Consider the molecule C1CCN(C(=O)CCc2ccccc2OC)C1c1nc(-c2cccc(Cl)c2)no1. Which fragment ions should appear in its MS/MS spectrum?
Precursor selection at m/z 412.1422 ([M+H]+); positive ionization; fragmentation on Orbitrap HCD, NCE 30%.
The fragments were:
abundant [> 30 %] | 121.065 [C8H9O+], 70.065 [C4H8N+]
less abundant [5–30 %] | 250.074 [C12H13ClN3O+], 163.075 [C10H11O2+], 135.080 [C9H11O+]
